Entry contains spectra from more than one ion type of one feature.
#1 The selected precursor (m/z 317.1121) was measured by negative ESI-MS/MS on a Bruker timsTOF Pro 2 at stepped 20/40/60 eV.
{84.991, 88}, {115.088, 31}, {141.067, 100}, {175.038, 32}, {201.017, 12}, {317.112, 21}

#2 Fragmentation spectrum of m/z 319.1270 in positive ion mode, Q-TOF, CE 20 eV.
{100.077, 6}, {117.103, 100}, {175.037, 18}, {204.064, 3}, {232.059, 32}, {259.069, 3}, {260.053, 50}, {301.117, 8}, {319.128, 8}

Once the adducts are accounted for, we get 318.1194 from 317.1121 as [M-H]-, 318.1197 from 319.1270 as [M+H]+.
Composition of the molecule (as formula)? C14H17F3N2O3. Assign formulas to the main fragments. from the [M+H]+ precursor, 301.117 C14H16F3N2O2+, 260.053 C11H9F3NO3+, 232.059 C10H9F3NO2+, 175.037 C8H6F3O+, 117.103 C5H13N2O+. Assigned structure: C(NC(=O)Cc1ccc(OC(F)(F)F)cc1)C(=O)NC(C)C.
